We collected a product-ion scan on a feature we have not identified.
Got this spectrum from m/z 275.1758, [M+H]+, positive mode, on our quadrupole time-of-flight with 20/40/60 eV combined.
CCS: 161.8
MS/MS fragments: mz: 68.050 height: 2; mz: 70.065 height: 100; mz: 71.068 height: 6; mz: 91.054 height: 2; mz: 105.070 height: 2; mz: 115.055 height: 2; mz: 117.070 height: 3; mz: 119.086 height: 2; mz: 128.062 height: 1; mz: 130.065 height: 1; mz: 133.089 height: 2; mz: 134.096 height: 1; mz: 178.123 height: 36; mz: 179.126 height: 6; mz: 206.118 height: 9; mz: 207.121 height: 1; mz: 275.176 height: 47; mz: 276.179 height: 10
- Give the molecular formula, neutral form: C16H22N2O2
- What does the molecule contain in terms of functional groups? amide; secondary amine; benzene ring; morpholine; pyrrolidine
- Which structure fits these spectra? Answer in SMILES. Cc1ccccc1C1CN(C(=O)C2CCCN2)CCO1
